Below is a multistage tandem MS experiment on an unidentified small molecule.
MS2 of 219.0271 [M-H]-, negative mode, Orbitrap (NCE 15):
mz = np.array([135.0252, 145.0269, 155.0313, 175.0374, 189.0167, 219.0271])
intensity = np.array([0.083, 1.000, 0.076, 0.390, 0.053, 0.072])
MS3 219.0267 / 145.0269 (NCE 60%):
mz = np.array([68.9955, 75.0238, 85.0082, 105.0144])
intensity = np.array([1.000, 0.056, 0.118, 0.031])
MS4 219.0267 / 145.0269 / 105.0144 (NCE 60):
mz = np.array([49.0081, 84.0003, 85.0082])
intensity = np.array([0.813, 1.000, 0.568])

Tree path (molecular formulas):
C9H6F3O3-, minus C2H2O3 gives C7H4F3-, minus F2H2 gives C7H2F-
Formula: C9H7F3O3
Smiles: c1cc(C(=O)O)c(OC)cc1C(F)(F)F
